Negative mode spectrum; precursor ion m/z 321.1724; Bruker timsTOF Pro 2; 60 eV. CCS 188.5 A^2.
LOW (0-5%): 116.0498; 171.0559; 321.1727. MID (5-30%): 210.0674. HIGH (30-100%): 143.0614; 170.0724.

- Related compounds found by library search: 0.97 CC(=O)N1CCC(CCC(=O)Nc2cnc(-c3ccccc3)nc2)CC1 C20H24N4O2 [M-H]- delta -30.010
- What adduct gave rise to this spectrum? [M-H]-
- Identify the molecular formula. C19H22N4O
- Main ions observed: 210.0674 C12H8N3O-, 170.0724 C10H8N3-
- What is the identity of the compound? 2-{8-azabicyclo[3.2.1]octan-3-yl}-N-(2-phenylpyrimidin-5-yl)acetamide
- Canonical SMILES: O=C(CC1CC2CCC(C1)N2)Nc1cnc(-c2ccccc2)nc1
